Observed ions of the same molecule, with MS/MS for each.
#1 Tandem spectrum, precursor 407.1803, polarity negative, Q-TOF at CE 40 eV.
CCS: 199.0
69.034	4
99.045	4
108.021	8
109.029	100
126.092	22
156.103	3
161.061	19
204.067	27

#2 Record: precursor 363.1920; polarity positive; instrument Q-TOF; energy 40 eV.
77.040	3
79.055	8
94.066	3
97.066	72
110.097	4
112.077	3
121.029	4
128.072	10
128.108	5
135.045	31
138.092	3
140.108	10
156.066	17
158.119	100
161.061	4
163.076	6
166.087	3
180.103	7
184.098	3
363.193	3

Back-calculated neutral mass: 362.1821 from 407.1803 as [M+HCOO]-; 362.1847 from 363.1920 as [M+H]+.
formula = C19H26N2O5
fragments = from the [M+HCOO]- precursor, 204.067 C11H10NO3-, 161.061 C10H9O2-, 126.092 C7H12NO-, 109.029 C6H5O2-, 108.021 C6H4O2-
smiles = c1ccc2c(c1)OC(CCNC(=O)N1CCOC3(CCOCC3)C1)CO2
